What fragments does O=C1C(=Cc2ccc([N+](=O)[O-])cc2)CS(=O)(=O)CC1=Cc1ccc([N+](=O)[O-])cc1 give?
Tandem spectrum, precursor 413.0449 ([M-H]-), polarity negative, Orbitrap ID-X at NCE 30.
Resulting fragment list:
45.993 / 4, 122.024 / 5, 148.040 / 6, 176.035 / 5, 321.086 / 9, 333.050 / 4, 334.058 / 18, 349.081 / 100
